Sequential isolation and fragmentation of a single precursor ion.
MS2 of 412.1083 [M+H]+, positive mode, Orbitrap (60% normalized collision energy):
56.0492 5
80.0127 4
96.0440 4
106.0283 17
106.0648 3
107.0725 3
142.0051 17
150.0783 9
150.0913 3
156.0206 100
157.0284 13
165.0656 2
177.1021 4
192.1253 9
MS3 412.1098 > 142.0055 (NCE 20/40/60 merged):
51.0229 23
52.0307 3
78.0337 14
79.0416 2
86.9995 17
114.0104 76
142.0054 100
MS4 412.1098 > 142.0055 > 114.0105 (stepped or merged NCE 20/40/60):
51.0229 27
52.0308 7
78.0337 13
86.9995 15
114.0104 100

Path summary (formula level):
C18H23ClN3O4S+ -(C12H18N2O3S)-> C6H5ClNO+ -(CO)-> C5H5ClN+
FORMULA	C18H22ClN3O4S
SMILES	COc1ccc(NS(=O)(=O)c2cc3n(c2)CCCN(C(C)C)C3=O)cc1Cl
NAME	N-(3-CHLORO-4-METHOXYPHENYL)-1-OXO-2-(PROPAN-2-YL)-1H,2H,3H,4H,5H-PYRROLO[1,2-A][1,4]DIAZEPINE-8-SULFONAMIDE
